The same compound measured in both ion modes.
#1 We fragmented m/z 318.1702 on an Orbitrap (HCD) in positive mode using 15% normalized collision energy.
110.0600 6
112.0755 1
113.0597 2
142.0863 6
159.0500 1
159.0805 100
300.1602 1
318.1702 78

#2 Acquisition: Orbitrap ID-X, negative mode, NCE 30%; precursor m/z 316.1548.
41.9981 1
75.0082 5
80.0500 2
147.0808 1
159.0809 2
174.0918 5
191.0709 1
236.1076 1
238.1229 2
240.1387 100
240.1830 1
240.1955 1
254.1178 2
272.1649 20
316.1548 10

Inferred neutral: 317.1629 from 318.1702 as [M+H]+; 317.1621 from 316.1548 as [M-H]-
1. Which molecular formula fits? C18H23NO4
2. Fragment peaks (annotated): from the [M+H]+ precursor, 159.0805 C11H11O+, 142.0863 C7H12NO2+, 110.0600 C6H8NO+
3. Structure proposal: COCC1(C(=O)O)CCN(C(=O)c2ccc3c(c2)CCCC3)C1
